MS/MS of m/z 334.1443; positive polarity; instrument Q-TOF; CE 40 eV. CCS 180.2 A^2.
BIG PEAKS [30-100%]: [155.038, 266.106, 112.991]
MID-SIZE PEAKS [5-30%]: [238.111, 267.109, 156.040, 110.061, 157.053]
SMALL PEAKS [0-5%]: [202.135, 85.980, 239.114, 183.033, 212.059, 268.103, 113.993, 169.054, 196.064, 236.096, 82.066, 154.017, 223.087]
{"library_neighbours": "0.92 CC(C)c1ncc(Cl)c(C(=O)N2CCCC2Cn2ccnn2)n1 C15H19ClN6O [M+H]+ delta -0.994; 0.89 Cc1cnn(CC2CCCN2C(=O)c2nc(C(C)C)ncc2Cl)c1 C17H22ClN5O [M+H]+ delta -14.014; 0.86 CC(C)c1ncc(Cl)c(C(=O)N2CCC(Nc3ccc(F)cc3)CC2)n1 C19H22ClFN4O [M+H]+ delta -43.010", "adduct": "[M+H]+", "neutral_mass": "333.1356", "formula": "C16H20ClN5O", "smiles": "CC(C)c1ncc(Cl)c(C(=O)N2CCCC2Cn2cccn2)n1"}
